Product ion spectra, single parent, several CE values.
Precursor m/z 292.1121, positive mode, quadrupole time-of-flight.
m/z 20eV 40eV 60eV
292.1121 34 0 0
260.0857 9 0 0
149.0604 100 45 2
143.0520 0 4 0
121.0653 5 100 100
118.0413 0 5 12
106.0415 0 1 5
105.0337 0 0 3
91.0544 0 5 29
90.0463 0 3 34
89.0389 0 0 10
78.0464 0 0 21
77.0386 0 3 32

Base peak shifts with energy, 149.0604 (C9H9O2+) first, then 121.0653 (C8H9O+) at the top of the ramp.
Adduct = [M+H]+
Fragments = 149.0604 C9H9O2+; 121.0653 C8H9O+; 91.0544 C7H7+; 90.0463 C7H6+; 78.0464 C6H6+; 77.0386 C6H5+
Formula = C14H17N3O2S
Smiles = COC(=O)c1ccc(CSc2nc(C(C)C)n[nH]2)cc1
Name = methyl 4-({[3-(propan-2-yl)-1H-1,2,4-triazol-5-yl]sulfanyl}methyl)benzoate
